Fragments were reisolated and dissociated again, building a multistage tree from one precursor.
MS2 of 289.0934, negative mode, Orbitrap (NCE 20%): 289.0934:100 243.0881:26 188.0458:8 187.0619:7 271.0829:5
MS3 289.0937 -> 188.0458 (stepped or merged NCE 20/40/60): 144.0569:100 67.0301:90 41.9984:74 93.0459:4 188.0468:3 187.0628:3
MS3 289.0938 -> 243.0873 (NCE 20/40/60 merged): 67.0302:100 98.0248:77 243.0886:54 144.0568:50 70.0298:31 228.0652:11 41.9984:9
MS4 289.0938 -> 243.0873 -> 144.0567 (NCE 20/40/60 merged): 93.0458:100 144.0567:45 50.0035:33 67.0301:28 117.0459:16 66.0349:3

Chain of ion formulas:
C13H13N4O4- -(CH2O2)-> C12H11N4O2- -(C4H5NO2)-> C8H6N3-
What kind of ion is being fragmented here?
[M-H]-
Formula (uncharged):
C13H14N4O4
Translate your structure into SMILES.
CC(O)(CNC(=O)c1ccc(-n2ccnc2)nc1)C(=O)O
